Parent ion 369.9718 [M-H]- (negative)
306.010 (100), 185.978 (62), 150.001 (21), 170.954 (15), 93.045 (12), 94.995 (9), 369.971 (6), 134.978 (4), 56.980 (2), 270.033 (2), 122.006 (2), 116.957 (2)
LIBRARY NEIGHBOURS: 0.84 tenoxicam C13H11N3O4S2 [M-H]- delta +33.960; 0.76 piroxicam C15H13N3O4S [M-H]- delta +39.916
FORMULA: C13H10ClN3O4S2
FRAGMENTS: 306.010 C13H9ClN3O2S-; 185.978 C7H5ClNOS-; 150.001 C7H4NOS-; 93.045 C5H5N2-
NEUTRAL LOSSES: O2S (sulfur dioxide) to 306.010
CLASS: Carboxylic acids and derivatives / Amino acids, peptides, and analogues
NAME: Lornoxicam
SMILES: CN1C(C(=O)Nc2ccccn2)=C(O)c2sc(Cl)cc2S1(=O)=O
INSTRUMENT: Orbitrap ID-X
COLLISION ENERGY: merged NCE 15/20/60
